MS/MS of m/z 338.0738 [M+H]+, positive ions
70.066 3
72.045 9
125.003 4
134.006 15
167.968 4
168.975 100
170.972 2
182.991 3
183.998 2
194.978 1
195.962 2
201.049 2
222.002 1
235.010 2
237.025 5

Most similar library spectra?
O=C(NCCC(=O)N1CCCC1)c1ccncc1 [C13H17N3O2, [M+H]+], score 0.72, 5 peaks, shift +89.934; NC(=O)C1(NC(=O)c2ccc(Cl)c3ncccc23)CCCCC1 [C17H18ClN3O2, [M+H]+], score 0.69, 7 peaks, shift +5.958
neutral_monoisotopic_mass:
337.0652
Which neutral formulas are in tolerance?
C10H16N3O8P (-2.9 ppm), C15H16ClN3O2S (+4.0 ppm), C10H16ClF4N3OS (+7.9 ppm), C8H12F5N5O2S (+9.9 ppm); 96 CHNOPSFCl formulas within 10 ppm
Which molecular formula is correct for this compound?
C15H16ClN3O2S
Annotate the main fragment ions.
237.025 C11H10ClN2S+, 167.968 C7H3ClNS+, 134.006 C7H4NS+, 72.045 C3H6NO+
RDBE:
9
Groups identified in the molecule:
amide, pyridine, pyrrolidine, thiophene, aryl chloride
Identify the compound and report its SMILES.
CN(C)C(=O)C1CCCN1C(=O)c1cc2c(Cl)cncc2s1
Name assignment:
1-{4-chlorothieno[2,3-c]pyridine-2-carbonyl}-N,N-dimethylpyrrolidine-2-carboxamide
Instrument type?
Bruker timsTOF Pro 2
Which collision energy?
60 eV
CCS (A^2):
181.8
